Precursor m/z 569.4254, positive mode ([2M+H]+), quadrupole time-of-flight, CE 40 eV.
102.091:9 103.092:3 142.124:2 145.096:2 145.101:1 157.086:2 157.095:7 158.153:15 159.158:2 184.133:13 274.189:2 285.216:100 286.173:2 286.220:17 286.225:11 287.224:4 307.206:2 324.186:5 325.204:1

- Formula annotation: C15H28N2O3
- Determine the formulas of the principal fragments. 285.216 C15H29N2O3+; 184.133 C10H18NO2+; 158.153 C9H20NO+; 157.095 C7H13N2O2+; 102.091 C5H12NO+
- Functional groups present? urea
- Report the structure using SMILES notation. CC(C)(C)C1OCCC1CNC(=O)NCC1CCOC1
